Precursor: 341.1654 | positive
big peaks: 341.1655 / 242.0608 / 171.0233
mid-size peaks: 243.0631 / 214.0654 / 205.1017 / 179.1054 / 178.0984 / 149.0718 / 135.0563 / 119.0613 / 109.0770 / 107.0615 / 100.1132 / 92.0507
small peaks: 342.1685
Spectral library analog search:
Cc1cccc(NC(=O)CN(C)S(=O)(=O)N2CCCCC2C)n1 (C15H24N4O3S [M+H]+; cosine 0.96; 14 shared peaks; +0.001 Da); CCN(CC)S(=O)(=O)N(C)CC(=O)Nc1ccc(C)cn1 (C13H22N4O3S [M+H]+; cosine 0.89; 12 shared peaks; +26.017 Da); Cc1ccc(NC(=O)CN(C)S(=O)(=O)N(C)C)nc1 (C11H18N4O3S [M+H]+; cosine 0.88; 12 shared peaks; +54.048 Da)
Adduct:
[M+H]+
Neutral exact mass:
340.1569
Candidate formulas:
C23H20N2O (+1.6 ppm), C15H24N4O3S (+3.6 ppm), C14H26ClFN2O4 (+4.7 ppm), C17H22F2N2O3 (-5.1 ppm), C12H22F2N4O5 (+6.8 ppm); 44 CHNOPSFCl formulas within 10 ppm
What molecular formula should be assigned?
C15H24N4O3S
Key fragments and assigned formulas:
242.0608 C9H12N3O3S+; 135.0563 C7H7N2O+; 119.0613 C7H7N2+; 107.0615 C6H7N2+; 92.0507 C6H6N+
Deduced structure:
Cc1ccc(NC(=O)CN(C)S(=O)(=O)N2CCCC(C)C2)nc1
Instrument:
Bruker timsTOF Pro 2
Which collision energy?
20/40/60 eV combined
